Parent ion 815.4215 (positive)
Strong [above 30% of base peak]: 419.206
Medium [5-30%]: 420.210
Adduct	[2M+Na]+
Formula	C22H28N4O3
Rdbe	11
Instrument	Bruker timsTOF Pro 2
Collision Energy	stepped 20/40/60 eV
Ccs	282.2
